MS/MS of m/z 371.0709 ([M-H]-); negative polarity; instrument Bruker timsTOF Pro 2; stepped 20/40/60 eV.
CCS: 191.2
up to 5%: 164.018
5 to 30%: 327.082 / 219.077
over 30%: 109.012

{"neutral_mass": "372.0780", "candidate_formulas": "C18H16N2O5S (+0.5 ppm), C11H19ClF5N2O2P (-3.0 ppm), C15H15ClF2N4O3 (-5.1 ppm), C10H19Cl2FN8S (-8.8 ppm), C11H17FN2O11 (-9.3 ppm); 166 CHNOPSFCl formulas within 10 ppm", "formula": "C18H16N2O5S", "precursor_ion": "C18H15N2O5S-", "fragments": "327.082 C17H15N2O3S-, 219.077 C11H11N2O3-, 109.012 C6H5S-", "smiles": "COc1ccc(-c2noc(CSc3ccccc3C(=O)O)n2)cc1OC", "name": "2-({[3-(3,4-dimethoxyphenyl)-1,2,4-oxadiazol-5-yl]methyl}sulfanyl)benzoic acid"}
